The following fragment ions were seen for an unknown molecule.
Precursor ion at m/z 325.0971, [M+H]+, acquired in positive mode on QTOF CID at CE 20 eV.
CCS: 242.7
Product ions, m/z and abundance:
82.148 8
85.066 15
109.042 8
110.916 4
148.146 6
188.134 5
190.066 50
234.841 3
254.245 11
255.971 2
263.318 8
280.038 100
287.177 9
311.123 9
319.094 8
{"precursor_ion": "C13H17N4O4S+", "fragments": "280.038 C11H10N3O4S+", "formula": "C13H16N4O4S", "smiles": "CN(C)S(=O)(=O)Nc1ccc(-c2nn(C)cc2C(=O)O)cc1"}
